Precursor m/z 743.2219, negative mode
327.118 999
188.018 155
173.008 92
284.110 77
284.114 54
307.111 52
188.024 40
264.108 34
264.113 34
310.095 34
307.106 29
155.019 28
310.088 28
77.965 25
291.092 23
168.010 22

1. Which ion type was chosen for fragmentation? [2M-H]-
2. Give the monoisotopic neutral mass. 372.1155
3. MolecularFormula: C16H21FN2O5S
4. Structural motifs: carboxylic acid; amide; sulfonamide; benzene ring; aryl fluoride
5. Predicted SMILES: Cc1cc(C(=O)O)c(F)c(S(=O)(=O)N2CCCC(CC(N)=O)CC2)c1
6. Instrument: Bruker timsTOF Pro 2
7. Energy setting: 60 eV
8. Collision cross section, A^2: 250.5
